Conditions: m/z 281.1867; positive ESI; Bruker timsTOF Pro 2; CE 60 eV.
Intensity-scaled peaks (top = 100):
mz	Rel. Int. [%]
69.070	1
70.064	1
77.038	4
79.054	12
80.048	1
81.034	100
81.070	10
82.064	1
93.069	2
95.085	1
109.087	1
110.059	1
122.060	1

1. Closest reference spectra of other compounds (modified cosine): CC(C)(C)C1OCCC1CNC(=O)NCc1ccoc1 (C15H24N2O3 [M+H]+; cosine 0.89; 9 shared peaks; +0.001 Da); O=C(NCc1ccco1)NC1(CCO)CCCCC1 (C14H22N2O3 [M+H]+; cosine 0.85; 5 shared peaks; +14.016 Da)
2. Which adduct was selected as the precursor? [M+H]+
3. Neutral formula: C15H24N2O3
4. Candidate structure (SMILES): CC(C)(C)C1OCCC1CNC(=O)NCc1ccco1
